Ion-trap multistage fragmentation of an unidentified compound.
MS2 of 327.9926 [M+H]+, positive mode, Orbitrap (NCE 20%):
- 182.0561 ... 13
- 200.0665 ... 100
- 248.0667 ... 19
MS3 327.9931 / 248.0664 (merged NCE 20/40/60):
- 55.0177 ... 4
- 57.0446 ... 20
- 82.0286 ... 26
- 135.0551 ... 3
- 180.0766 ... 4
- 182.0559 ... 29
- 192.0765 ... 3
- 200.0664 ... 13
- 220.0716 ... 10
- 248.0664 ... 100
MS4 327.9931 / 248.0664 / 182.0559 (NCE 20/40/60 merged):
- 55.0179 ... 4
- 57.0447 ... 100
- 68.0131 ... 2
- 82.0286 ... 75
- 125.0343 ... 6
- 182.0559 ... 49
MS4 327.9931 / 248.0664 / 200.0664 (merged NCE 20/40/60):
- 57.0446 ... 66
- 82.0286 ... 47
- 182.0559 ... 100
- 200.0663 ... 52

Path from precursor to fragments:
C11H11BrN3O4+, minus BrH gives C11H10N3O4+, minus C4H2O gives C7H8N3O3+
C11H11BrN3O4+, minus BrH gives C11H10N3O4+, minus C4 gives C7H10N3O4+
Formula	C11H10BrN3O4
Smiles	Cn1c(NC(=O)c2ccc(Br)o2)cc(=O)n(C)c1=O
